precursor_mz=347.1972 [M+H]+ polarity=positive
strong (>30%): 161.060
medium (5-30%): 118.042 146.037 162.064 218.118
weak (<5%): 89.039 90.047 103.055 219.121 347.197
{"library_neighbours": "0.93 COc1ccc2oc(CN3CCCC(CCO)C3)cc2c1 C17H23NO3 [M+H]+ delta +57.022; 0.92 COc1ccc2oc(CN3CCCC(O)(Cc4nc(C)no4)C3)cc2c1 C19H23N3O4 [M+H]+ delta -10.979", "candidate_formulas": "C16H27FN2O5 (-1.4 ppm), C10H28FN6O4P (+1.6 ppm), C19H26N2O4 (+1.9 ppm), C10H25F3N8S (+7.0 ppm), C17H25F3N2O2 (+9.0 ppm); 38 CHNOPSFCl formulas within 10 ppm", "formula": "C19H26N2O4", "smiles": "COc1cccc2cc(CNC(C)(C)C(=O)N3CCC(O)CC3)oc12", "name": "1-(4-hydroxypiperidin-1-yl)-2-{[(7-methoxy-1-benzofuran-2-yl)methyl]amino}-2-methylpropan-1-one", "instrument": "Bruker timsTOF Pro 2", "collision_energy": "stepped 20/40/60 eV", "ccs": "189.9"}
